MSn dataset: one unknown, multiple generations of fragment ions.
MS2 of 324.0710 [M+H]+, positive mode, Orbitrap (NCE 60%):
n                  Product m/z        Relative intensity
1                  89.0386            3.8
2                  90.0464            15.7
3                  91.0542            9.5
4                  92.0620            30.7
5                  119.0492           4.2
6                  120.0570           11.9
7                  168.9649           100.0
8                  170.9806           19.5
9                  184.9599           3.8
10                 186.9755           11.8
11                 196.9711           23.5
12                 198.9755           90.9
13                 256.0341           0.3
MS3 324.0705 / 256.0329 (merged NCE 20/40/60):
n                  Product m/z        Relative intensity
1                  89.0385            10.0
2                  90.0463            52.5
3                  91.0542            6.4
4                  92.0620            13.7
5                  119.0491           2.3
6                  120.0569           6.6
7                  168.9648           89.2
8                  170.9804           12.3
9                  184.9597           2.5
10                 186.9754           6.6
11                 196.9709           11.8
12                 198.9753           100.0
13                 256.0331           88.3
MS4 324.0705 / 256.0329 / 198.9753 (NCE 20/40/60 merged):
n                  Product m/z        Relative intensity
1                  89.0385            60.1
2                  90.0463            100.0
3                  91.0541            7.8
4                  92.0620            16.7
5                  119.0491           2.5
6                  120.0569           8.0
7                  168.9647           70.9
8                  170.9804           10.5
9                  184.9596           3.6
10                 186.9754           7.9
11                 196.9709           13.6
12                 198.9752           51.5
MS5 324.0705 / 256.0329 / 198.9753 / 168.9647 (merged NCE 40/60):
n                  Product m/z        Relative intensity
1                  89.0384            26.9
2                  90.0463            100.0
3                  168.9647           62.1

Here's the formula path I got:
C14H19BrN3O+, minus C3H4N2 gives C11H15BrNO+, minus C3H7N gives C8H8BrO+, minus CH2O gives C7H6Br+
Q: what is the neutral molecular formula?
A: C14H18BrN3O
Q: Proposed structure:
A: COc1ccc(Br)cc1CNCCCn1ccnc1
